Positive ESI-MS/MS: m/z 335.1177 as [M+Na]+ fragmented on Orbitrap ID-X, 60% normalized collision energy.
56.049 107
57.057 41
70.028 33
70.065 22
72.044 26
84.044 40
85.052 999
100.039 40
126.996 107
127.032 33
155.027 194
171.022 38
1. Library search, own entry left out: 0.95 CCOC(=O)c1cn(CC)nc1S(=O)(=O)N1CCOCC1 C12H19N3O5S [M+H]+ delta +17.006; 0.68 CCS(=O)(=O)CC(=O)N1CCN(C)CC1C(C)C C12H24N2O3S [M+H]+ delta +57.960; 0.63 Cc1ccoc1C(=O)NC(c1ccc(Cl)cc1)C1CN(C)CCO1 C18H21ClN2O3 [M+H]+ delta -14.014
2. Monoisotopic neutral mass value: 312.1274
3. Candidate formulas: C12H23Cl2FN4 (+0.3 ppm), C8H18F2N8OS (-2.4 ppm), C18H17FN2O2 (+3.4 ppm), C8H15F3N8O2 (+4.7 ppm); 22 CHNOPSFCl formulas within 5 ppm
4. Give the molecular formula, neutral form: C18H17FN2O2
